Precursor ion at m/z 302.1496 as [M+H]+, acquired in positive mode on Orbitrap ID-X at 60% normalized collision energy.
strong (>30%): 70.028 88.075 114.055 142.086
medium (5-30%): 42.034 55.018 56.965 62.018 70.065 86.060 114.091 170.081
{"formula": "C16H19N3O3", "smiles": "Cc1ccccc1-c1noc(CCC(=O)N2CCOCC2)n1"}
